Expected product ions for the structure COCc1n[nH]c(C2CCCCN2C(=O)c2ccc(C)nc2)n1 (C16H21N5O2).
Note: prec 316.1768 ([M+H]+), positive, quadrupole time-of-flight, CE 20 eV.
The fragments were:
Ion m/z|height|ion
316.1779|100|C16H22N5O2+
120.0451|29|C7H6NO+
284.1513|28|C15H18N5O+
203.1188|17|C12H15N2O+
84.0820|14|C5H10N+
216.1264|5|C11H14N5+
148.0877|5|C8H10N3+
256.1448|4|
233.1046|4|
215.1188|4|
195.1246|2|C9H15N4O+
